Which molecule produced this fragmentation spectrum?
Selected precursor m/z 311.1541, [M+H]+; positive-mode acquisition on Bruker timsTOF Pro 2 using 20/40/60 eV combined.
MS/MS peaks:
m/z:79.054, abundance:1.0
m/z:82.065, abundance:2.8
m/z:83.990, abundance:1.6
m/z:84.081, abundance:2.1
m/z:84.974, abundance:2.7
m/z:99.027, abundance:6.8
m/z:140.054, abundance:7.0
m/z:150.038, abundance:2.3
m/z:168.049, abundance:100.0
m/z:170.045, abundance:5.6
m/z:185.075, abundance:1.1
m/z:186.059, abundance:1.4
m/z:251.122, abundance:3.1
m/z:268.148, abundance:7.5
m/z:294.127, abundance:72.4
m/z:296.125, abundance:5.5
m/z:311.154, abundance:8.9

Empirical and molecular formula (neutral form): C14H22N4O2S. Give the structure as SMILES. CC(C)Cc1nc(C(=O)N2CCC(NC(N)=O)CC2)cs1. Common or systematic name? {1-[2-(2-methylpropyl)-1,3-thiazole-4-carbonyl]piperidin-4-yl}urea.
